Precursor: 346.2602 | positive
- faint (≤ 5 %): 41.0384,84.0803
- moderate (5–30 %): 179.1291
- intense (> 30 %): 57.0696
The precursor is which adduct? [M+H]+. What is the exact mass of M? 345.2529. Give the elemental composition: C19H31N5O. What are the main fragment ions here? 179.1291 C9H15N4+, 84.0803 C5H10N+, 57.0696 C4H9+. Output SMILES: CN(C)c1cc(N(C2CC2)C2CCN(C(=O)C(C)(C)C)CC2)ncn1. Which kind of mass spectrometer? Orbitrap ID-X. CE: NCE 60%.
